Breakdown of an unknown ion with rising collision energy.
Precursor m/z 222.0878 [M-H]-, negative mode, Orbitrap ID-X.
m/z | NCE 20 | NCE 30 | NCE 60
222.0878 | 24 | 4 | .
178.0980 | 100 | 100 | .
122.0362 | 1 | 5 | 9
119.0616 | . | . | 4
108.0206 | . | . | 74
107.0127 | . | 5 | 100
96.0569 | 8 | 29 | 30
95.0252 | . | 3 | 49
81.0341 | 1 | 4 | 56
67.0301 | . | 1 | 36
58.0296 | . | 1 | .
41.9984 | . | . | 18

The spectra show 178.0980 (C9H12N3O-) as the strongest signal at low energy, with 107.0127 (C4HN3O-) taking its place at high energy.
MS2 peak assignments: 178.0980 C9H12N3O-, 108.0206 C4H2N3O-, 107.0127 C4HN3O-, 96.0569 C4H6N3-, 81.0341 C5H5O-, 67.0301 C3H3N2-, 41.9984 CNO-. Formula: C10H13N3O3. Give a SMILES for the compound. Cn1cc(N2CC(C(=O)O)CCC2=O)cn1.
